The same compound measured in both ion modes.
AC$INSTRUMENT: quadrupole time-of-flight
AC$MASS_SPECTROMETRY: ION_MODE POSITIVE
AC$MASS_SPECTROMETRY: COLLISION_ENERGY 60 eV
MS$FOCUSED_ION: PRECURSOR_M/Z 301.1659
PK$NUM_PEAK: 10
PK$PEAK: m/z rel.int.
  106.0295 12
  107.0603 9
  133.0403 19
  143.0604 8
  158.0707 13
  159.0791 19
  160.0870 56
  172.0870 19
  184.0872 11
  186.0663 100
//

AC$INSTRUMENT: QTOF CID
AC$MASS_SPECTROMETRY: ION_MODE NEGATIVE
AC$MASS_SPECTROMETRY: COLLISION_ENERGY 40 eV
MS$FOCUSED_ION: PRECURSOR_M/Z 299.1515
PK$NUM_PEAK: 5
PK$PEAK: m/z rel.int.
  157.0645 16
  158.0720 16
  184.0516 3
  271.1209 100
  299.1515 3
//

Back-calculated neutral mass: 300.1586 from 301.1659 as [M+H]+, 300.1588 from 299.1515 as [M-H]-.
1. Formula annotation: C16H20N4O2
2. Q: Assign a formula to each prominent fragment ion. from the [M-H]- precursor, 271.1209 C14H15N4O2-; 158.0720 C9H8N3-
3. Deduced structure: O1CCNCC1C(=O)Nc1ccc2[nH]c(C3CCC3)nc2c1
